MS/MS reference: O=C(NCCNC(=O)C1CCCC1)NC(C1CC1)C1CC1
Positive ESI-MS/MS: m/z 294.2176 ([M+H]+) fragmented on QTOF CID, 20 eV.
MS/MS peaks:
**strong** 95.0857 [C7H11+]
**medium** 183.1132 [C9H15N2O2+],67.0546 [C5H7+],87.0556 [C3H7N2O+],93.0700 [C7H9+]
**weak** 140.1074 [C8H14NO+],157.1347 [C8H17N2O+],97.0659 [C6H9O+],294.2183 [C16H28N3O2+]
